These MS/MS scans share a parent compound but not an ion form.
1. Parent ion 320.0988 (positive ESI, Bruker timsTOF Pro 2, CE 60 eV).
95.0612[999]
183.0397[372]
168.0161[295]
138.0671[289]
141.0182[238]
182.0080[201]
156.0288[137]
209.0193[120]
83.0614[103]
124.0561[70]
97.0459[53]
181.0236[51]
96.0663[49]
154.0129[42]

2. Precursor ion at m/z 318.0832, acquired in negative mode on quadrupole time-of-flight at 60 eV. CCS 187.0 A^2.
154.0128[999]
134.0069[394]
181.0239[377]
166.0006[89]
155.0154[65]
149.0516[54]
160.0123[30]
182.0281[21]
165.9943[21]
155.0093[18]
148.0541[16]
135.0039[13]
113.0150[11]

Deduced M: 319.0915 from 320.0988 as [M+H]+; 319.0905 from 318.0832 as [M-H]-.
Q: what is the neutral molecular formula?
C14H14FN5OS
List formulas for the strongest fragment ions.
from the [M+H]+ precursor, 209.0193 C9H6FN2OS+, 183.0397 C8H8FN2S+, 168.0161 C7H5FN2S+, 138.0671 C6H8N3O+, 83.0614 C4H7N2+
Molecular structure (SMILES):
Cc1cc2sc(NC(=O)NCc3ccnn3C)nc2cc1F
